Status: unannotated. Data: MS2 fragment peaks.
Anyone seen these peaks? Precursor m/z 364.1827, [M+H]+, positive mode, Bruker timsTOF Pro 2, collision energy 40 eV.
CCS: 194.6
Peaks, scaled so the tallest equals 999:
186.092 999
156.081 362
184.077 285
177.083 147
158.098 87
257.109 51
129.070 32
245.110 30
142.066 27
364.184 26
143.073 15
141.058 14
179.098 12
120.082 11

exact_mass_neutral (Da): 363.1747. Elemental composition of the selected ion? C22H23FN3O+. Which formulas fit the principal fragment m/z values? 186.092 C12H12NO+, 184.077 C12H10NO+, 177.083 C10H10FN2+, 129.070 C10H9+. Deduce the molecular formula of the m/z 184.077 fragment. C12H10NO+. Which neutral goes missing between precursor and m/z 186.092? C10H11FN2. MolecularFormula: C22H22FN3O. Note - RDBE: 13. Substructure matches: amide, aniline nitrogen, benzene ring, pyridine, piperazine, aryl fluoride. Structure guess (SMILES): c1ccc(N2CCN(C(=O)c3cc4cc(C)ccc4nc3C)CC2)c(F)c1.
